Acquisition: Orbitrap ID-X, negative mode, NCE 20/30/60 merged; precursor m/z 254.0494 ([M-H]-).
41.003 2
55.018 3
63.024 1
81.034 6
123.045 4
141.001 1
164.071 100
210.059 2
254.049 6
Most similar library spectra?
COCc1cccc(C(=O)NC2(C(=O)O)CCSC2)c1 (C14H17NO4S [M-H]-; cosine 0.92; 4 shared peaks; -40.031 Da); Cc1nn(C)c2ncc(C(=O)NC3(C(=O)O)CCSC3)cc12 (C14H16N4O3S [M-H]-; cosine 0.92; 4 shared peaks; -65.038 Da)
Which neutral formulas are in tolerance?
C11H13NO4S (+0.6 ppm), C14H10ClN3 (+1.4 ppm), C8H14FNO5S (-3.9 ppm), C6H14ClN5O2S (+3.9 ppm), C8H11F2NO6 (+4.8 ppm); 12 CHNOPSFCl formulas within 5 ppm
Molecular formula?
C11H13NO4S
Q: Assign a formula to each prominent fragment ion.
164.071 C9H10NO2-, 81.034 C5H5O-
What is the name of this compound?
3-(3-Methylfuran-2-carboxamido)tetrahydrothiophene-3-carboxylic acid
Predicted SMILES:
Cc1ccoc1C(=O)NC1(C(=O)O)CCSC1
